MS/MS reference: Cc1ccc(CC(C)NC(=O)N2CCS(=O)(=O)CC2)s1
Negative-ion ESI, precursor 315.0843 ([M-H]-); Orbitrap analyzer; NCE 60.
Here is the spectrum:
41.9983 0.381 (CNO-)
59.0249 0.079 (CH3N2O-)
63.9623 1.000 (O2S-)
64.9702 0.093 (HO2S-)
70.0662 0.022 (C4H8N-)
78.9859 0.042 (CH3O2S-)
134.0286 0.026 (C4H8NO2S-)
